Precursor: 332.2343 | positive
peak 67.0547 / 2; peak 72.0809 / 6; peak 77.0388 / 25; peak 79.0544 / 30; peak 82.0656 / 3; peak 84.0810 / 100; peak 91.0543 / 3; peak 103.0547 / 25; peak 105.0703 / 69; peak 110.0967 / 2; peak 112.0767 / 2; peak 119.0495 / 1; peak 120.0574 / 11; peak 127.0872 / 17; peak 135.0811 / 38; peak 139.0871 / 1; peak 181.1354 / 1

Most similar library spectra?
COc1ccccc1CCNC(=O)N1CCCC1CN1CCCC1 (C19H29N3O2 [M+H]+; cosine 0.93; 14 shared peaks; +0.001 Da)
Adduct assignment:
[M+H]+
Formula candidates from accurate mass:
C17H34NO3P (-1.8 ppm), C19H29N3O2 (+3.2 ppm), C14H29F4N3O (+7.1 ppm), C12H26FN9O (+7.8 ppm), C24H29N (-9.0 ppm); 13 CHNOPSFCl formulas within 10 ppm
Top-ranked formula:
C19H29N3O2
Main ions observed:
135.0811 C9H11O+, 105.0703 C8H9+, 84.0810 C5H10N+, 79.0544 C6H7+, 77.0388 C6H5+
Assign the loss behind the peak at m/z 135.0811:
C10H19N3O
Proposed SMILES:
COc1ccccc1C(C)NC(=O)N1CCCC1CN1CCCC1
Instrument:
Bruker timsTOF Pro 2
CE:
60 eV
Collision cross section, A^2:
181.5
